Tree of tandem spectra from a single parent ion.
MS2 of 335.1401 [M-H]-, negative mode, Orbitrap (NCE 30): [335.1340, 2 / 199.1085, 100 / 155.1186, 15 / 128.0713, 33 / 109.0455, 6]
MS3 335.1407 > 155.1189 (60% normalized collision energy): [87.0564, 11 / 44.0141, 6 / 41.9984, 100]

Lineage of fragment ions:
C17H20FN2O4- -(C9H5FO3)-> C8H15N2O-
Question: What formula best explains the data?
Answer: C17H21FN2O4
Question: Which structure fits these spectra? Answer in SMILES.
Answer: CN(CC(=O)N1CCCC(C(=O)O)C1)C(=O)Cc1ccccc1F
